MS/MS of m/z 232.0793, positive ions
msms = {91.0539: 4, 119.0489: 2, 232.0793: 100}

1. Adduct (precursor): [M]+
2. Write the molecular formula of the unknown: C13H14NOS+
3. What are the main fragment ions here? 91.0539 C7H7+
4. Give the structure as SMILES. Cc1sc[n+](CC(=O)c2ccccc2)c1C
5. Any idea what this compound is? Alagebrium
6. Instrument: Orbitrap ID-X
7. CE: 20% (normalized)
